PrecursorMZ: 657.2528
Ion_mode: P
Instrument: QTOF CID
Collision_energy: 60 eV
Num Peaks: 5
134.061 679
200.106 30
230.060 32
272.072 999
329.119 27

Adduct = [2M+H]+
Neutral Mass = 328.1223
Formula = C18H17FN2O3
Groups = amide, phenol, benzene ring, aryl fluoride
Smiles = C(=O)(NC1CC1)c1ccc(C)c(NC(=O)c2c(O)cccc2F)c1
